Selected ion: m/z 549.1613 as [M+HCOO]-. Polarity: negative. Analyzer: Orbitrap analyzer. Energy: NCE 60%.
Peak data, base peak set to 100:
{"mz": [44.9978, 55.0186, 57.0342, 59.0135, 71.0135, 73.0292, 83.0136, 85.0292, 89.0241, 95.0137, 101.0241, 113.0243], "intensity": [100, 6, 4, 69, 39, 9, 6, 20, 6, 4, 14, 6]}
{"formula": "C25H28O11", "class": "Phenylpropanoids and polyketides > 2-arylbenzofuran flavonoids", "smiles": "COc1cc(C(O)CCOC2OC(CO)C(O)C(O)C2O)cc2cc(-c3ccc4c(c3)OCO4)oc12"}
